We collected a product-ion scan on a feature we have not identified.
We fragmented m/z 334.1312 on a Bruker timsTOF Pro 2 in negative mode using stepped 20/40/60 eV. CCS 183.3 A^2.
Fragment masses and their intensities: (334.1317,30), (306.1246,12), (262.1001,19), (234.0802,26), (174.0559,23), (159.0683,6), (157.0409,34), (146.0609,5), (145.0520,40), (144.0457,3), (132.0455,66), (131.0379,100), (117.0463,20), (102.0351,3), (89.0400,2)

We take [M-H]-, so the intact neutral weighs 334.1312 + 1.0073 = 335.1385 Da.
formula_candidates=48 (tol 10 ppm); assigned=C18H17N5O2; error=+0.8 ppm; rdbe=13
Explained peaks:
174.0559 C10H8NO2-, loss of C8H8N4
159.0683 C8H7N4-, loss of C10H9NO2
146.0609 C9H8NO-, loss of C9H8N4O
145.0520 C7H5N4-, loss of C11H11NO2
132.0455 C8H6NO-, loss of C10H10N4O
102.0351 C7H4N-, loss of C11H12N4O2
Fragment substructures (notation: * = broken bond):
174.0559 *C(O)COc1cccc2[nH]ccc12
159.0683 *Cn1nnc(-c2ccccc2)n1
146.0609 *COc1cccc2[nH]ccc12
145.0520 *n1nnc(-c2ccccc2)n1
Our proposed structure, OC(COc1cccc2[nH]ccc12)Cn1nnc(-c2ccccc2)n1, matches the formula C18H17N5O2.
